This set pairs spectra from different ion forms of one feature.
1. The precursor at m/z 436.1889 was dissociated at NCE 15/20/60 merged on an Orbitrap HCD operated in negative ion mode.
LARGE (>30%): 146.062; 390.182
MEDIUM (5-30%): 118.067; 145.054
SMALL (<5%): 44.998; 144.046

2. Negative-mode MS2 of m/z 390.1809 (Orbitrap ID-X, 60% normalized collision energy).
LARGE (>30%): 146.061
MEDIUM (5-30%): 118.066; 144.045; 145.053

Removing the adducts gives 391.1907 from 436.1889 as [M+HCOO]-; 391.1882 from 390.1809 as [M-H]-.
formula: C23H25N3O3
fragments: from the [M+HCOO]- precursor, 390.182 C23H24N3O3-; 146.062 C9H8NO-; 145.054 C9H7NO-; 144.046 C9H6NO-; 118.067 C8H8N-
smiles: c1cc(C(=O)N2CCC(NC(=O)Cc3ccc4c(c3)NC(=O)C4)CC2)ccc1C
